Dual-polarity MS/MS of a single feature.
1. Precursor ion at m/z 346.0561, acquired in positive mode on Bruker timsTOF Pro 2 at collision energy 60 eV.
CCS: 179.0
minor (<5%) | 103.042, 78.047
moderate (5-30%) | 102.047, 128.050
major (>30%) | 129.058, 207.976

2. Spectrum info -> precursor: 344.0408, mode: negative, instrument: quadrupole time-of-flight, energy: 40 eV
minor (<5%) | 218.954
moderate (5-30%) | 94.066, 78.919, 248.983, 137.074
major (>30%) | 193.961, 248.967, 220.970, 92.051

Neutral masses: 345.0488 from 346.0561 as [M+H]+; 345.0481 from 344.0408 as [M-H]-.
Assigned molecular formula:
C16H16BrN3O
Exercise: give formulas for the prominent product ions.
from the [M-H]- precursor, 248.967 C10H6BrN2O-; 220.970 C9H6BrN2-; 193.961 C8H5BrN-; 94.066 C6H8N-; 92.051 C6H6N-
Assigned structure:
c12ccc(Br)cc1cc(CNC(=O)C1(C#N)CCCC1)[nH]2
